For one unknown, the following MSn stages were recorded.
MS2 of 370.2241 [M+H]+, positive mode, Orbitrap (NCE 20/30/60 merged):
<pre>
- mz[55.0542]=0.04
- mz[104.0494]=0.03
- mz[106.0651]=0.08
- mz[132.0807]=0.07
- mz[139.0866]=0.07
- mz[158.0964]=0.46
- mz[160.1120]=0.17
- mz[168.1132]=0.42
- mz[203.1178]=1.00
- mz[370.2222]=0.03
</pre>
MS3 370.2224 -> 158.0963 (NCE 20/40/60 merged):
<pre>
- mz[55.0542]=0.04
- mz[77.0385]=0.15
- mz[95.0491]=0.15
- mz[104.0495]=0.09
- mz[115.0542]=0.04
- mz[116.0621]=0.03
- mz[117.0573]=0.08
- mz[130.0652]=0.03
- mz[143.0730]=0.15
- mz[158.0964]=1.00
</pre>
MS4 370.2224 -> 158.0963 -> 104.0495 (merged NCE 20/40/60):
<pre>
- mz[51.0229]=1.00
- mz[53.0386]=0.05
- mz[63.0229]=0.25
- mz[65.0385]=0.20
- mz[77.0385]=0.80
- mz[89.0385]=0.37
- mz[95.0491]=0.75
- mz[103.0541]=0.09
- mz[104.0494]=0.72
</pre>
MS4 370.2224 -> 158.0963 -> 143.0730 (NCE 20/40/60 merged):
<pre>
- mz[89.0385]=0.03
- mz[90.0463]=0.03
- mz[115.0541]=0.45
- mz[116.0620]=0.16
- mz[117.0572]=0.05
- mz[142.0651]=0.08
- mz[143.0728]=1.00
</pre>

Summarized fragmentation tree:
C20H28N5O2+ -(C9H16N4O2)-> C11H12N+ -(C4H6)-> C7H6N+
C20H28N5O2+ -(C9H16N4O2)-> C11H12N+ -(CH3)-> C10H9N+
FORMULA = C20H27N5O2
SMILES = Cc1noc(C2CCCN(C(=O)NCC3CCN(c4ccccc4)C3)C2)n1
